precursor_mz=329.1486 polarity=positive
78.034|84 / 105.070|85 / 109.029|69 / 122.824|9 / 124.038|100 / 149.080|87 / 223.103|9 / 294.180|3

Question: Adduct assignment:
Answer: [M+H]+
Question: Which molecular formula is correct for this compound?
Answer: C18H20N2O4
Question: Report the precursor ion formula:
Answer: C18H21N2O4+
Question: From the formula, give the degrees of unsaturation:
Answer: 10
Question: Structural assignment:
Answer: CCOc1ccc2c(c1)CCN(C(=O)c1c[nH]c(=O)cc1OC)C2
Question: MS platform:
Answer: Bruker timsTOF Pro 2
Question: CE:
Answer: 60 eV
Question: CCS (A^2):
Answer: 273.2
